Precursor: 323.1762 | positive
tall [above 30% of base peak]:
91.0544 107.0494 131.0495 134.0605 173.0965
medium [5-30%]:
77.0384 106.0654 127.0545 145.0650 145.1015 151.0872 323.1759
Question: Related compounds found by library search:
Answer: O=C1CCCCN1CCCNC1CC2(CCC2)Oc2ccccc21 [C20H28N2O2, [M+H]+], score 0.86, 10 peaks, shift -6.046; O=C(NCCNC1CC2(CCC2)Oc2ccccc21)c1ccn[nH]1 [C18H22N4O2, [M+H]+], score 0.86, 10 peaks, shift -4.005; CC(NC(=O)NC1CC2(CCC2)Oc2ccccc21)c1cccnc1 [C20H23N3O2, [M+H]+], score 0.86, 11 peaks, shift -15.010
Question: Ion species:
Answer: [M+H]+
Question: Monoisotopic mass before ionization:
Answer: 322.1681
Question: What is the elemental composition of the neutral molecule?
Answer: C20H22N2O2
Question: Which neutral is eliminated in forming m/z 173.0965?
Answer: C8H10N2O
Question: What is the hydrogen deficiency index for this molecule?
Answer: 11
Question: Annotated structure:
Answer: O=C(CCc1ccccn1)NC1CC2(CCC2)Oc2ccccc21
Question: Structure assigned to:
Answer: N-{3,4-dihydrospiro[1-benzopyran-2,1'-cyclobutan]-4-yl}-3-(pyridin-2-yl)propanamide
Question: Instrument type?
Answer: Bruker timsTOF Pro 2
Question: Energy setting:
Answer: 20/40/60 eV combined
Question: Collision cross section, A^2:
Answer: 185.0
